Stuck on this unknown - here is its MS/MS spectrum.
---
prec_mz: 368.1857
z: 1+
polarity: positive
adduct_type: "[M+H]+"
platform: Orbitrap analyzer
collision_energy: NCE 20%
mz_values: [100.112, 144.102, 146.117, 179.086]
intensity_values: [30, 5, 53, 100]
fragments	179.086 C14H11+, 146.117 C7H16NO2+, 100.112 C6H14N+
formula	C22H25NO4
groups	carboxylic acid; carbamate; benzene ring
name	Fmoc-N-Me-Ile-OH
smiles	CCC(C)C(C(=O)O)N(C)C(=O)OCC1c2ccccc2-c2ccccc21
